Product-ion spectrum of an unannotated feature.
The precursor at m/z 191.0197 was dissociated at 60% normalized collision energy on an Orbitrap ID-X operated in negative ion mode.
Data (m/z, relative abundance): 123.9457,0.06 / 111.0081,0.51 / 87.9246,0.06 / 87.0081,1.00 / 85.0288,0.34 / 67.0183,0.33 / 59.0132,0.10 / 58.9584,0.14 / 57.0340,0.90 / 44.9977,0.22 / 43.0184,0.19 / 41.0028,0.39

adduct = [M-H]-
formula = C6H8O7
smiles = O=C(O)CC(O)(CC(=O)O)C(=O)O
name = citric acid
